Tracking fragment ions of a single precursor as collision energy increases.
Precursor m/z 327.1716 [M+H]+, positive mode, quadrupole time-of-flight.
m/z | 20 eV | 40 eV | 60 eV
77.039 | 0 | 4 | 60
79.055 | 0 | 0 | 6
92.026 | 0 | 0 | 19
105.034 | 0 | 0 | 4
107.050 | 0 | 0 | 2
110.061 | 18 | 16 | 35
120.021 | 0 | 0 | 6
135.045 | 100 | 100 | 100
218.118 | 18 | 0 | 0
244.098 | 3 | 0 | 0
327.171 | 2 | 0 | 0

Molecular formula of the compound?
C19H22N2O3
Deduced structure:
COc1ccccc1C(=O)N1CCC(Oc2ccncc2C)CC1
